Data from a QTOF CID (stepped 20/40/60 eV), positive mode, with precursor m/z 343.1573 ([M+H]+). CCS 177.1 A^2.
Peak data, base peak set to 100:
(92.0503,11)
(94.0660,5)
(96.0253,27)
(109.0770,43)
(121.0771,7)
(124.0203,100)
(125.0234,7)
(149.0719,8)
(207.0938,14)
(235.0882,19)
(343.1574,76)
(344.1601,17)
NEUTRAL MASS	342.1492
PRECURSOR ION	C18H20FN4O2+
FRAGMENTS	235.0882 C12H12FN2O2+; 207.0938 C11H12FN2O+; 124.0203 C6H3FNO+; 96.0253 C5H3FN+
FORMULA	C18H19FN4O2
RDBE	11
GROUPS	amide, pyridine, piperidine, aryl fluoride
SMILES	Cc1ccc(NC(=O)C2CCCN(C(=O)c3ccncc3F)C2)nc1
